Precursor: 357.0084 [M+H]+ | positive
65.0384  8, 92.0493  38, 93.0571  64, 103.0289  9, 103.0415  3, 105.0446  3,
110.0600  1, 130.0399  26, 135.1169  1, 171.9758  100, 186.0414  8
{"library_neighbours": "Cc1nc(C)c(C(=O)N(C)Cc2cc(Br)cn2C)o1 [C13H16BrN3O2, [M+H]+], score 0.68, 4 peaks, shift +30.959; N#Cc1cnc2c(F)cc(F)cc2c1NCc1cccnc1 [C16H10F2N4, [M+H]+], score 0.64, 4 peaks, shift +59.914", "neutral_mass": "356.0021", "formula": "C14H9BrN6O", "groups": "nitrile, urea, benzene ring, aryl bromide", "smiles": "N#Cc1ccc(NC(=O)Nc2ccccc2Br)c2n[nH]nc12", "instrument": "Orbitrap ID-X", "collision_energy": "60% (normalized)"}
